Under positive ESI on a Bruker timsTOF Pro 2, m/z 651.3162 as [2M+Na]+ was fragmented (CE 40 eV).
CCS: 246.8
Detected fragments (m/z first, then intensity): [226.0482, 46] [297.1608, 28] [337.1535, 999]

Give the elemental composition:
C18H22N2O3
Parent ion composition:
C36H44N4NaO6+
Proposed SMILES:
COc1nc(C(=O)N(CC(C)(C)O)C2CC2)cc2ccccc12
